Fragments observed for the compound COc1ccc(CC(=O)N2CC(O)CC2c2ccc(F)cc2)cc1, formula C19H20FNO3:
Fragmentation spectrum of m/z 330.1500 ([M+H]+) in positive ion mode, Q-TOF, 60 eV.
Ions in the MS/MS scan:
121.066 100
146.054 18 C10H7F+
127.055 15
147.061 13 C10H8F+
91.055 10
77.040 8
78.047 6
106.042 3
145.045 3 C10H6F+
109.046 2 C7H6F+
103.056 2
Collision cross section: 179.5
